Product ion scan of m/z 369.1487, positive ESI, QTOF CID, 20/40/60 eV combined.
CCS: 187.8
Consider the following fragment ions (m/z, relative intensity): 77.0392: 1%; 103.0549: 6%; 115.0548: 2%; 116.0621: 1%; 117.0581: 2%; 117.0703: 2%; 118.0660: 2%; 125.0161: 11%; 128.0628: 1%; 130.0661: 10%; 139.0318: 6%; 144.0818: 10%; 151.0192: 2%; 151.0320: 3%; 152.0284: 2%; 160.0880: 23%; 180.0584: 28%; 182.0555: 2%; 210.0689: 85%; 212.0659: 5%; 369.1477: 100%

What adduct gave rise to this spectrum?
[M+H]+
Determine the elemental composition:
C20H21ClN4O
What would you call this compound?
2-(2-chlorophenyl)-4-[(4-methyl-5-phenyl-4H-1,2,4-triazol-3-yl)methyl]morpholine
Propose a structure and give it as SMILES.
C1C(c2ccccc2Cl)OCCN1Cc1nnc(-c2ccccc2)n1C
